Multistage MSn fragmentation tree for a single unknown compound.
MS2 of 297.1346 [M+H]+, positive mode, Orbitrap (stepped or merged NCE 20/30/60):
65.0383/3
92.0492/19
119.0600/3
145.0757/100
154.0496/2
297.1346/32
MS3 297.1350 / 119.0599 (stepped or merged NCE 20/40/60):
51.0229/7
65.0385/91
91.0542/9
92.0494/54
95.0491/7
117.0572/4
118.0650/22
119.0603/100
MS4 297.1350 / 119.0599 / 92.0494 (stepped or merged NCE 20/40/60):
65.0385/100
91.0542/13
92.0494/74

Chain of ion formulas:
C16H17N4O2+, minus C9H10N2O2 gives C7H7N2+, minus CHN gives C6H6N+
Question: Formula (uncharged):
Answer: C16H16N4O2
Question: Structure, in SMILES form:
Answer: CC(NC(=O)c1cc(C2CC2)on1)c1nc2ccccc2[nH]1
